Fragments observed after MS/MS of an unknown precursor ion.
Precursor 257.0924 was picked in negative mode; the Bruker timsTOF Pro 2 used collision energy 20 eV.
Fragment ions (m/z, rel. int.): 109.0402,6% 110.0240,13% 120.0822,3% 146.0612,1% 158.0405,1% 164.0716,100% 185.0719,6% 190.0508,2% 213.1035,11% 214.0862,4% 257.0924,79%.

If [M-H]- is correct, the neutral compound is 257.0924 + 1.0073 = 258.0997 Da.
Filtering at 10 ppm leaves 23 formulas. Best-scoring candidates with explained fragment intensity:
C8H15N6O2P +1.0 ppm, 99%
C14H14N2O3 -3.0 ppm, 99%
C7H11FN8O2 +3.0 ppm, 99%
C6H16ClFN6O2 -4.1 ppm, 96%
C11H15FN2O4 -7.4 ppm, 94%
Fragment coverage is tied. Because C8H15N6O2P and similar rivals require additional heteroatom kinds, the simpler C14H14N2O3 is chosen (-3.0 ppm; RDBE 9).
Going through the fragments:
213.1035 C13H13N2O-, loss of carbon dioxide (CO2)
185.0719 C11H9N2O-, loss of C3H4O2
164.0716 C9H10NO2-, loss of C5H3NO
120.0822 C8H10N-, loss of C6H3NO3
109.0402 C5H5N2O-, loss of C9H8O2
Substructures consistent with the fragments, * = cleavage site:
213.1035 *CCc1ccc(NC(=O)c2ccc[nH]2)cc1
185.0719 *c1ccc(NC(=O)c2ccc[nH]2)cc1
164.0716 *Nc1ccc(CCC(=O)O)cc1
120.0822 *CCc1ccc(N*)cc1
Record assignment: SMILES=O=C(O)CCc1ccc(NC(=O)c2ccc[nH]2)cc1; formula=C14H14N2O3
